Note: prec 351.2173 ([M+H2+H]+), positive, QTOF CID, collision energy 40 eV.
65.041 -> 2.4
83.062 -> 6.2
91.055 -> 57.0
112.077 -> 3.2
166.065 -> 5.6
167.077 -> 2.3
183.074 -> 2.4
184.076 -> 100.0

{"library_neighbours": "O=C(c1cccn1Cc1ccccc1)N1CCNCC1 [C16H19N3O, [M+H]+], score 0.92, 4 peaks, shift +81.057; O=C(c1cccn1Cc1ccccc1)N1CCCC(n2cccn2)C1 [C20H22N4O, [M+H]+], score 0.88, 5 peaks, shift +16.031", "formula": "C21H24N4O", "smiles": "Cc1cnn(C2CCCN(C(=O)c3cccn3Cc3ccccc3)C2)c1", "name": "1-(1-benzyl-1H-pyrrole-2-carbonyl)-3-(4-methyl-1H-pyrazol-1-yl)piperidine"}
